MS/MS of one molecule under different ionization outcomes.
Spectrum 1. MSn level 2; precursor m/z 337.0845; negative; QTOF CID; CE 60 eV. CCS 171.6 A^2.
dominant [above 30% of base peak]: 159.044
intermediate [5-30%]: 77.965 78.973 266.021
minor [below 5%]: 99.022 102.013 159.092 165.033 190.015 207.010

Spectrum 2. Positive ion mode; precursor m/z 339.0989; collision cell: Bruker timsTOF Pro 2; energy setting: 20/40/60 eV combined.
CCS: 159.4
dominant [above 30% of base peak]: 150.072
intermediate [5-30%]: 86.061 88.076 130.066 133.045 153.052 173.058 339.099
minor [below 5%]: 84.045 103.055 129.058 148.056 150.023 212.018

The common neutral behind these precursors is 338.0918 from 337.0845 as [M-H]-, 338.0916 from 339.0989 as [M+H]+.
Question: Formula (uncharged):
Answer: C13H17F3N2O3S
Question: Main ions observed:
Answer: from the [M+H]+ precursor, 173.058 C9H8F3+; 150.072 C9H9FN+; 133.045 C9H6F+; 88.076 C4H10NO+; 86.061 C4H8NO+
Question: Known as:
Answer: N-{2-[2-(trifluoromethyl)phenyl]ethyl}morpholine-4-sulfonamide
Question: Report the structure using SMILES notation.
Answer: O=S(=O)(NCCc1ccccc1C(F)(F)F)N1CCOCC1
